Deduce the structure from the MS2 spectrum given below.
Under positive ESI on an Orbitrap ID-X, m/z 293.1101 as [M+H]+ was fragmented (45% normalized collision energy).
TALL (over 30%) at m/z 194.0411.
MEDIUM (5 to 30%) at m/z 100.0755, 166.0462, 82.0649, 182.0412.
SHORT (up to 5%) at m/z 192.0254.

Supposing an [M+H]+ ion, M works out to 293.1101 - 1.0073 = 292.1028 Da.
A 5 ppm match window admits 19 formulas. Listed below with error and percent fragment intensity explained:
C10H20N4O2S2 +0.2 ppm, 100%
C15H14F2N2O2 +1.7 ppm, 100%
C9H16N4O7 +3.2 ppm, 100%
No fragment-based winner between C15H14F2N2O2 and C9H16N4O7; C15H14F2N2O2 is assigned (+1.7 ppm, RDBE 9).
Interpretation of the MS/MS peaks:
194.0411 C10H6F2NO+, loss of C5H9NO
192.0254 C10H4F2NO+, loss of C5H11NO
166.0462 C9H6F2N+, loss of C6H9NO2
100.0755 C5H10NO+, loss of C10H5F2NO
82.0649 C5H8N+, loss of C10H7F2NO2
Assign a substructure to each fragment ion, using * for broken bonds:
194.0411 *C(=O)c1cnc2c(F)ccc(F)c2c1
192.0254 *C(=O)c1cnc2c(F)ccc(F)c2c1
166.0462 *c1cnc2c(F)ccc(F)c2c1
100.0755 *N1CCCC(O)C1
Our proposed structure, O=C(c1cnc2c(F)ccc(F)c2c1)N1CCCC(O)C1, matches the formula C15H14F2N2O2.
